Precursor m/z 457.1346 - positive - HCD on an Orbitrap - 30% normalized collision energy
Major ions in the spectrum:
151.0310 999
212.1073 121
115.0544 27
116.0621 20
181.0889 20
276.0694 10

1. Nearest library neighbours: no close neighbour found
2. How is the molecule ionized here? [M+H]+
3. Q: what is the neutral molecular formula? C24H25ClN2O3S
4. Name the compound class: Benzenoids > Benzene and substituted derivatives > Sulfanilides
5. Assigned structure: COc1ccc(S(=O)(=O)Nc2ccccc2CN(C)CC=Cc2ccc(Cl)cc2)cc1
6. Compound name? kn-92
